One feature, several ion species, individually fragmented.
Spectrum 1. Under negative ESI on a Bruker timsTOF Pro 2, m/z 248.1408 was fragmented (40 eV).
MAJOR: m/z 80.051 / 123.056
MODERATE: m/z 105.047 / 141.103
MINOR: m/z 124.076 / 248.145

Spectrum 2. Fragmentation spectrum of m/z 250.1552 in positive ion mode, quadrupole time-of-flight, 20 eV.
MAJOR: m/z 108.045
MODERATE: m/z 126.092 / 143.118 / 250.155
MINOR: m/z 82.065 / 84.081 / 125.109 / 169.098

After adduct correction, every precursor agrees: 249.1481 from 248.1408 as [M-H]-, 249.1479 from 250.1552 as [M+H]+.
- What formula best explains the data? C13H19N3O2
- Major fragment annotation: from the [M+H]+ precursor, 143.118 C7H15N2O+, 126.092 C7H12NO+, 125.109 C7H13N2+, 108.045 C6H6NO+
- Annotated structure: Cc1cc[nH]c1C(=O)NC1CCC(=O)NC1(C)C
